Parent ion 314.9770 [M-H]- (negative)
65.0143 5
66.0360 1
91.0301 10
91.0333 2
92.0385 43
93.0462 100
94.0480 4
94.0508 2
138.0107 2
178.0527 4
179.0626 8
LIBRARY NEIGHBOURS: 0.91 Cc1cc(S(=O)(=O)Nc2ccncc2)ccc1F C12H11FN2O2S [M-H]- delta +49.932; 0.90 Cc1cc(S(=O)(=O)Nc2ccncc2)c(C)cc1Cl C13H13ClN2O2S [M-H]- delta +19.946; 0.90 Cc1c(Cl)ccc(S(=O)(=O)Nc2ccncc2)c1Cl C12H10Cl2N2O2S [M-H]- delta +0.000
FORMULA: C12H10Cl2N2O2S
FRAGMENTS: 93.0462 C5H5N2-, 92.0385 C5H4N2-, 91.0301 C5H3N2-
SMILES: Cc1cc(S(=O)(=O)Nc2ccncc2)c(Cl)cc1Cl
NAME: 2,4-dichloro-5-methyl-N-(pyridin-4-yl)benzene-1-sulfonamide
INSTRUMENT: Bruker timsTOF Pro 2
COLLISION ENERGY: 60 eV
CCS: 164.1
